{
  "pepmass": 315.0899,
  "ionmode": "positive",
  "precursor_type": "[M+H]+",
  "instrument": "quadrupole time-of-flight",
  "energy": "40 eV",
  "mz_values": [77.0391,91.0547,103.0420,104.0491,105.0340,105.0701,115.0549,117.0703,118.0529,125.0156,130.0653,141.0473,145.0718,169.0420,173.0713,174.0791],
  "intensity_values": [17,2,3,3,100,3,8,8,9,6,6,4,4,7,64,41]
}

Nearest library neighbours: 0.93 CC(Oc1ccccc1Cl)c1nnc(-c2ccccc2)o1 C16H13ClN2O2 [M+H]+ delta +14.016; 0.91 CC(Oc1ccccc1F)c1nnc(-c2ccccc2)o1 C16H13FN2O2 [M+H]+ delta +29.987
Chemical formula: C17H15ClN2O2
Precursor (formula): C17H16ClN2O2+
Top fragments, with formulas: 174.0791 C10H10N2O+, 173.0713 C10H9N2O+, 105.0340 C7H5O+
Structural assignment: Cc1cc(OC(C)c2nnc(-c3ccccc3)o2)ccc1Cl
What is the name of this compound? 2-[1-(4-chloro-3-methylphenoxy)ethyl]-5-phenyl-1,3,4-oxadiazole
